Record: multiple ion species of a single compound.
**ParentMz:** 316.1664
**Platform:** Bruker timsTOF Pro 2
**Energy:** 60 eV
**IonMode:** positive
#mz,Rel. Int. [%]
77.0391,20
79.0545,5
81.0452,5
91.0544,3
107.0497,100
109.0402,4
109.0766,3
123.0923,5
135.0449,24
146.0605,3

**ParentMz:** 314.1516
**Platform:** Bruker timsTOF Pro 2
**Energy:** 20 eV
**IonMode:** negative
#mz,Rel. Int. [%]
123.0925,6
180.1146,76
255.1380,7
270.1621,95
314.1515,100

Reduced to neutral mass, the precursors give 315.1591 from 316.1664 as [M+H]+, 315.1589 from 314.1516 as [M-H]-.
Q: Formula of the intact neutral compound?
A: C17H21N3O3
Q: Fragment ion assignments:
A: from the [M+H]+ precursor, 135.0449 C8H7O2+; 107.0497 C7H7O+; 81.0452 C4H5N2+; 79.0545 C6H7+; 77.0391 C6H5+
Q: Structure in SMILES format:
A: CC(C)c1cc(C(=O)N(C)Cc2ccc(C(=O)O)cc2)n(C)n1
